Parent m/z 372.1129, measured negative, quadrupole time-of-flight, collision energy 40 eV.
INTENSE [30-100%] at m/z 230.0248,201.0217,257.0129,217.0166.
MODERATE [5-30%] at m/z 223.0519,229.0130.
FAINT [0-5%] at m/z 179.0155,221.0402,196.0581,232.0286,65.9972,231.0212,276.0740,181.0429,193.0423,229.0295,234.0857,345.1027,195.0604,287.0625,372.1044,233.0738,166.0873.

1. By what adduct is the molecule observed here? [M-H]-
2. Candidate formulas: C15H21FN3O5P (-0.3 ppm), C12H20ClN9OS (+0.5 ppm), C19H20ClN3O3 (+2.3 ppm), C9H21ClFN9O2S (-2.6 ppm), C22H16FN3O2 (-6.6 ppm); 103 CHNOPSFCl formulas within 10 ppm
3. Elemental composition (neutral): C19H20ClN3O3
4. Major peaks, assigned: 257.0129 C13H6ClN2O2-, 217.0166 C11H6ClN2O-, 201.0217 C11H6ClN2-
5. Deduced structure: Cc1cc(Cl)c2c(c1)c(=O)c(C#N)cn2CC(=O)N1CC(C)OC(C)C1
6. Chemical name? 8-chloro-1-[2-(2,6-dimethylmorpholin-4-yl)-2-oxoethyl]-6-methyl-4-oxo-1,4-dihydroquinoline-3-carbonitrile
